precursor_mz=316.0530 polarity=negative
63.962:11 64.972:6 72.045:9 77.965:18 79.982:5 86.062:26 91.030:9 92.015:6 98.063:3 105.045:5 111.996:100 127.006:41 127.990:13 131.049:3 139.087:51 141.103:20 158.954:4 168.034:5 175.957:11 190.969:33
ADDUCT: [M-H]-
FORMULA: C12H16ClN3O3S
GROUPS: amide; sulfonamide; pyridine; pyrrolidine; aryl chloride
SMILES: CCC(=O)N1CCC(NS(=O)(=O)c2cncc(Cl)c2)C1
INSTRUMENT: Bruker timsTOF Pro 2
COLLISION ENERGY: 60 eV
CCS: 171.8
